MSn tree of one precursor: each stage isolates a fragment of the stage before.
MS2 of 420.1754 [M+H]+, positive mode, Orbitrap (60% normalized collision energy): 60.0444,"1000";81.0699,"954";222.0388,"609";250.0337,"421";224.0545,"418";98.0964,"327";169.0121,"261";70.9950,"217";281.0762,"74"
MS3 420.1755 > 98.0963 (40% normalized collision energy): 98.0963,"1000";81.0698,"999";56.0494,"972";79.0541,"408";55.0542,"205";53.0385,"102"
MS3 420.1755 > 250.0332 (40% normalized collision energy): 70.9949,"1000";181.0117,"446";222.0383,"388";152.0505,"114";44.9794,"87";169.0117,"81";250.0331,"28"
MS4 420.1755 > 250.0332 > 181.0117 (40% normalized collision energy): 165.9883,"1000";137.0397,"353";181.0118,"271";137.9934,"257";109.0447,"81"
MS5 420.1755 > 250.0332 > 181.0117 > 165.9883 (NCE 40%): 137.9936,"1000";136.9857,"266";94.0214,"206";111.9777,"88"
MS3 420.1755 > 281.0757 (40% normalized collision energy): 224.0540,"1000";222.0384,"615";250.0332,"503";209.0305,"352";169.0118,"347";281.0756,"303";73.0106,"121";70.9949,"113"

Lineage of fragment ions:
C21H27FN3O3S+ -(C15H15FN2O3S)-> C6H12N+
C21H27FN3O3S+ -(C9H18N2O)-> C12H9FNO2S+
C21H27FN3O3S+ -(C8H13NO)-> C13H14FN2O2S+
State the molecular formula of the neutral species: C21H26FN3O3S. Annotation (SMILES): COc1ccc(-c2nc(C)c(C(=O)N(C)C3CCC(NC(C)=O)CC3)s2)c(F)c1.
